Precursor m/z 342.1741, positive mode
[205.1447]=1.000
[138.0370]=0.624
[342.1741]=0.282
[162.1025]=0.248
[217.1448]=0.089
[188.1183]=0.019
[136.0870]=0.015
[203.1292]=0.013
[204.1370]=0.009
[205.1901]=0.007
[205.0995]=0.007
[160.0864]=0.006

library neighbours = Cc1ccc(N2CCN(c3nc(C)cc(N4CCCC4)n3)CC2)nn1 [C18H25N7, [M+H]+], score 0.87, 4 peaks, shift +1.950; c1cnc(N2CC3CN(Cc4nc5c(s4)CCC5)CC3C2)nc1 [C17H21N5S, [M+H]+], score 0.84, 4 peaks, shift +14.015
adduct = [M+H]+
formula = C18H23N5S
smiles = c1cc(N2CCN(Cc3nc4c(s3)CCC4)CC2)nnc1C1CC1
instrument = Orbitrap ID-X
collision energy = NCE 30
